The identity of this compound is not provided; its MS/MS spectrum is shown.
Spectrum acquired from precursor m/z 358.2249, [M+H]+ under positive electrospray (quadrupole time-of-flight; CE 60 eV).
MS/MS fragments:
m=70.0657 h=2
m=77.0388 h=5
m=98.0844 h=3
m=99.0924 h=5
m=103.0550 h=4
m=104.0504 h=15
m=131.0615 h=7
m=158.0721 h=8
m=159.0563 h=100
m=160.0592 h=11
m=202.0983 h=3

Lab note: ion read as [M+H]+, so M = 358.2249 - 1.0073 = 357.2176 Da.
Within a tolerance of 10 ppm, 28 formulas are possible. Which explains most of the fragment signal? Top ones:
C19H27N5O2 +3.2 ppm, 93%
C14H28ClN9 +5.6 ppm, 83%
C14H25F2N9 -6.9 ppm, 88%
In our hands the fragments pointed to C19H27N5O2: +3.2 ppm, RDBE 9.
With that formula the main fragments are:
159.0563 C9H7N2O+, loss of C10H21N3O
158.0721 C9H8N3+, loss of C10H20N2O2
131.0615 C8H7N2+, loss of C11H21N3O2
99.0924 C5H11N2+, loss of C14H17N3O2
77.0388 C6H5+, loss of C13H23N5O2; phenyl
Assigned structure CCN(CC)C(=O)CN1CCN(C(=O)c2n[nH]c3ccc(C)cc23)CC1; molecular formula C19H27N5O2.
